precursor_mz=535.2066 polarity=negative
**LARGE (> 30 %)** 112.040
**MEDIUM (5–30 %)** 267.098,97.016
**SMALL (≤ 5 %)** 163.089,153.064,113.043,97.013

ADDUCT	[2M-H]-
FORMULA	C12H16N2O5
FRAGMENTS	267.098 C12H15N2O5-, 163.089 C9H11N2O-, 112.040 C5H6NO2-
GROUPS	carboxylic acid; amide; methoxy; piperidine
SMILES	COCc1cc(C(=O)N2CCCCC2C(=O)O)no1
INSTRUMENT	Bruker timsTOF Pro 2
COLLISION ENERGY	60 eV
CCS	220.8
